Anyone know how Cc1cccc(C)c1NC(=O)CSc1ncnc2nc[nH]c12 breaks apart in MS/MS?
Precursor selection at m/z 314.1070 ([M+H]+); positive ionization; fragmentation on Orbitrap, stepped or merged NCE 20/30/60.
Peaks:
# Tall, > 30 %
165.0229 [C6H5N4S+]	193.0179 [C7H5N4OS+]
# Medium, 5–30 %
119.0351 [C5H3N4+]	134.0585	138.0120	167.0387 [C6H7N4S+]	314.1071 [C15H16N5OS+]
# Short, ≤ 5 %
125.0040
